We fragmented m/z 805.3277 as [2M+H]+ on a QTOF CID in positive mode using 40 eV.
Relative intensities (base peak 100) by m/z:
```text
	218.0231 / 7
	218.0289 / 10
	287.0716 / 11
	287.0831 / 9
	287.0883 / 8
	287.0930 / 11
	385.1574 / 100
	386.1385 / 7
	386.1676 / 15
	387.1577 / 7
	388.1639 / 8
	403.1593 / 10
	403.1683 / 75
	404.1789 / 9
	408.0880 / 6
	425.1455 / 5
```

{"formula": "C21H26N2O4S", "precursor_ion": "C42H53N4O8S2+", "smiles": "s1c(C(=O)N2CCCC2C2COCCC2(C)O)cnc1-c1ccc(OC)cc1"}
